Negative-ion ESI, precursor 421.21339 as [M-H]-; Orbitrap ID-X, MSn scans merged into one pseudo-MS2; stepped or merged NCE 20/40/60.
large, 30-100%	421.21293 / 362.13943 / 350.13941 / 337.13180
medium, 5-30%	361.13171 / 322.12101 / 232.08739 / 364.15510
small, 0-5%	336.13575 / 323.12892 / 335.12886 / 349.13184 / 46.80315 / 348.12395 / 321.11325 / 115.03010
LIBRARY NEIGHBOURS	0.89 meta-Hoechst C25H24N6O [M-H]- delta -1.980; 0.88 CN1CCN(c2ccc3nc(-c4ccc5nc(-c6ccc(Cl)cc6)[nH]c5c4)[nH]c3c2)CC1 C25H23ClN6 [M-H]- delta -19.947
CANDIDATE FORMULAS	C25H36ClFS (-0.9 ppm), C18H36ClN4O3P (-1.6 ppm), C26H26N6 (-2.9 ppm), C18H27FN8O3 (+3.9 ppm), C23H35FN2S2 (-4.5 ppm); 49 CHNOPSFCl formulas within 5 ppm
FORMULA	C26H26N6
SMILES	Cc1ccc(-c2nc3ccc(-c4nc5ccc(N6CCN(C)CC6)cc5[nH]4)cc3[nH]2)cc1
